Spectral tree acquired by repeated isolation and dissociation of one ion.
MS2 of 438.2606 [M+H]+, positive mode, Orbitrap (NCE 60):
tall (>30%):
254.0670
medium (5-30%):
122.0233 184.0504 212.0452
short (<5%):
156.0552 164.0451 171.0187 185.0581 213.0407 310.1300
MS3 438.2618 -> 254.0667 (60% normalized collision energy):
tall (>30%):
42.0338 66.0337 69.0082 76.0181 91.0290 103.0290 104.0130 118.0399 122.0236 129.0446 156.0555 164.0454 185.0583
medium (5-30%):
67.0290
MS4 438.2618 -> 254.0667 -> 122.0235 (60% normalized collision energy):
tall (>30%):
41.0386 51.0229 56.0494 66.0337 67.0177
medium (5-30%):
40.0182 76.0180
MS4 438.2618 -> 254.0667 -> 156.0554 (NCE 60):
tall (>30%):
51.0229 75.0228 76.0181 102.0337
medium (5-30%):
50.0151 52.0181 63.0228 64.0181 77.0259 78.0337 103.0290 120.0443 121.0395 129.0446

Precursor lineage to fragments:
C23H32N7O2+ -(C11H24N2)-> C12H8N5O2+ -(C3H2N2O2)-> C9H6N3+
Candidate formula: C23H31N7O2
Which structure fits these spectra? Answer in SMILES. CCCN1CCN(C(=O)c2cnn(-c3cc(-c4nc(C(C)(C)C)no4)ccn3)c2C)CC1
